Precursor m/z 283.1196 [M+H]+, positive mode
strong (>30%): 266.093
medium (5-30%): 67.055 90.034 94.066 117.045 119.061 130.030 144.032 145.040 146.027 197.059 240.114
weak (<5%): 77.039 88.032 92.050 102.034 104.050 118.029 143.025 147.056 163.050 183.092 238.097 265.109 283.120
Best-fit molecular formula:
C15H14N4O2
Do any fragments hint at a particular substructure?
77.039 = phenyl
What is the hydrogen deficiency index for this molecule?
11
Resolved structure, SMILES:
N#CC1(c2nc(-c3ccc(C(N)=O)cc3)no2)CCCC1
Which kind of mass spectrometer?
Bruker timsTOF Pro 2
Collision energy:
40 eV
Collision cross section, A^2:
181.0
